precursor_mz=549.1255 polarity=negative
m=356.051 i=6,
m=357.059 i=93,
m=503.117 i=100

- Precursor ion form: [M+HCOO]-
- Neutral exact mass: 504.1268
- Possible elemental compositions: C15H18F2N10O8 (-0.8 ppm), C24H24O12 (+1.0 ppm), C14H31ClFN2O12P (-2.8 ppm); 261 CHNOPSFCl formulas within 5 ppm
- Molecular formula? C24H24O12
- Proposed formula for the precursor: C25H25O14-
- Deduced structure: COc1cc(O)c2c(=O)c(OC3OC(C)C(O)C(O)C3O)c(-c3ccc(O)cc3)oc2c1OC(C)=O
- Instrument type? Orbitrap ID-X
- Energy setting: NCE 20
